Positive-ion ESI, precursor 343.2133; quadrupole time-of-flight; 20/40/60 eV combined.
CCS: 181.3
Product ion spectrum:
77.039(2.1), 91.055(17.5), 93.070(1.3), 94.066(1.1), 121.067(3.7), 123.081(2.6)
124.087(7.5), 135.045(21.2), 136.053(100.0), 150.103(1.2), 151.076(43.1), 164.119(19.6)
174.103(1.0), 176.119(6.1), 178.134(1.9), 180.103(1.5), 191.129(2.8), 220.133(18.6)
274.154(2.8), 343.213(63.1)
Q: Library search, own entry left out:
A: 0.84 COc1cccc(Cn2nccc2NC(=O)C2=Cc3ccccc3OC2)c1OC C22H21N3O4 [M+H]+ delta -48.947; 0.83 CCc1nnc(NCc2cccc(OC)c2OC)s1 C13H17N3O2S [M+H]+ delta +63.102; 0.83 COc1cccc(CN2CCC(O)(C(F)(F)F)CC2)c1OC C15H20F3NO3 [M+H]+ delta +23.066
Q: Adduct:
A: [M+H]+
Q: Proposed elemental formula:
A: C19H26N4O2
Q: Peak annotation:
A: 164.119 C9H14N3+, 151.076 C9H11O2+, 135.045 C8H7O2+
Q: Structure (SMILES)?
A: c1ccc(CN2CCCC2c2ccc(N(C)C)nn2)c(OC)c1OC
Q: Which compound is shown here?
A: 6-{1-[(2,3-dimethoxyphenyl)methyl]pyrrolidin-2-yl}-N,N-dimethylpyridazin-3-amine
